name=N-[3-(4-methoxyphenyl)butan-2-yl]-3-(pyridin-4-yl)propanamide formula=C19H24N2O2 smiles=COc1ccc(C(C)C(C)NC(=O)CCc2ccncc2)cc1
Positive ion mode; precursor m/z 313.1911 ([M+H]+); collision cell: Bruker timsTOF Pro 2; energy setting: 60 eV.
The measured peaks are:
strong (>30%): 106.0659 [C7H8N+]
medium (5-30%): 77.0394 [C6H5+] 91.0549 [C7H7+] 121.0661 [C8H9O+]
weak (<5%): 78.0346 [C5H4N+] 79.0421 [C5H5N+] 79.0547 [C6H7+] 93.0578 [C6H7N+]
CCS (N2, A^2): 168.7
